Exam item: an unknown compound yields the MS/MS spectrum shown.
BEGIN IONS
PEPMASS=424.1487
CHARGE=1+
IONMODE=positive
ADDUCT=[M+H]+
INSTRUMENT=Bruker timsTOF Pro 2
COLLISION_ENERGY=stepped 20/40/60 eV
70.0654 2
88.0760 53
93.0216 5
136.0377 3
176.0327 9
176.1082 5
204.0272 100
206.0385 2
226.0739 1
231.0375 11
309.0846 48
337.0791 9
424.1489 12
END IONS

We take [M+H]+, so the intact neutral weighs 424.1487 - 1.0073 = 423.1414 Da.
10 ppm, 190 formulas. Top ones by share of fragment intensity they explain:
C16H22N7O5P -1.4 ppm, 100%
C17H22ClN7O4 -1.8 ppm, 100%
C15H26N3O9P +1.8 ppm, 99%
C20H20F3N3O4 +2.0 ppm, 100%
NOTE: C20H20F3N3O4 and C16H22N7O5P tie on coverage -> reporting C20H20F3N3O4 (+2.0 ppm, RDBE 11)
Fragment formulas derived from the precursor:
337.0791 C16H12F3N2O3+, loss of morpholine (C4H9NO)
309.0846 C15H12F3N2O2+, loss of C5H9NO2
231.0375 C9H6F3N2O2+, loss of C11H15NO2
204.0272 C8H5F3NO2+, loss of C12H16N2O2
88.0760 C4H10NO+, loss of C16H11F3N2O3
Fragmentation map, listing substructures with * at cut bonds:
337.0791 *C(=O)C(NC(=O)c1ccc(OCC(F)(F)F)nc1)c1ccccc1
309.0846 *C(NC(=O)c1ccc(OCC(F)(F)F)nc1)c1ccccc1
231.0375 *C(*)NC(=O)c1ccc(OCC(F)(F)F)nc1
204.0272 *C(=O)c1ccc(OCC(F)(F)F)nc1
The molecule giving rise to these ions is O=C(NC(C(=O)N1CCOCC1)c1ccccc1)c1ccc(OCC(F)(F)F)nc1 (C20H20F3N3O4).
